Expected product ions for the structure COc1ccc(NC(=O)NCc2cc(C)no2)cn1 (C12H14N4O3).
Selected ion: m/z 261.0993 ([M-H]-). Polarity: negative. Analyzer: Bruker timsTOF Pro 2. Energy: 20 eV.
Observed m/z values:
123.056 58; 108.034 100; 96.010 26
Collision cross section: 164.5
